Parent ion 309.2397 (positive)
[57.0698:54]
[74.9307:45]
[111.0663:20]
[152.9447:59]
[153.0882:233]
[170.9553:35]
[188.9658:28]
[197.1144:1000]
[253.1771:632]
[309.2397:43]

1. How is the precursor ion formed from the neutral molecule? [M+H]+
2. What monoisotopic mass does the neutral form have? 308.2325
3. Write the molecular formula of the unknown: C15H28N6O
4. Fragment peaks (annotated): 253.1771 C11H21N6O+; 197.1144 C7H13N6O+; 57.0698 C4H9+
5. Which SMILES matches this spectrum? CCC(C)Nc1nc(NC(C)(C)C)nc(N2CCOCC2)n1
6. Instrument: Orbitrap ID-X
7. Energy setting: NCE 45%
